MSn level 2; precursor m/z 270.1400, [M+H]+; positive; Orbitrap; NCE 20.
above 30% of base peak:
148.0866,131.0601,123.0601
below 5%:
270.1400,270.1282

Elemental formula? C16H16FN3. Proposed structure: CC(NCc1ccc2cn[nH]c2c1)c1ccccc1F.
